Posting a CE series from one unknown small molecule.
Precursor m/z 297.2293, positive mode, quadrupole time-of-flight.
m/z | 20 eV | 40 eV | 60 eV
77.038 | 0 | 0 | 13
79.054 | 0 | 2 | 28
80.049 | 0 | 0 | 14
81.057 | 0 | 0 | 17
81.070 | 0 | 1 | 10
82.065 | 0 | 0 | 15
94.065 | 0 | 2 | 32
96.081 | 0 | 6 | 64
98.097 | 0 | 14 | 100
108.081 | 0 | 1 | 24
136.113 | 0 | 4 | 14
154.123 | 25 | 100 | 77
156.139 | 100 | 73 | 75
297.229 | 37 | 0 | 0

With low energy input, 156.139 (C9H18NO+) is the prominent product ion; with high energy input, 98.097 (C6H12N+) is.
Adduct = [M+H]+
Fragments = 156.139 C9H18NO+, 154.123 C9H16NO+, 136.113 C9H14N+, 108.081 C7H10N+, 98.097 C6H12N+, 96.081 C6H10N+, 94.065 C6H8N+, 82.065 C5H8N+
Formula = C15H28N4O2
Smiles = CCc1nnc(CN(C)CC2CCN(CC(C)O)CC2)o1
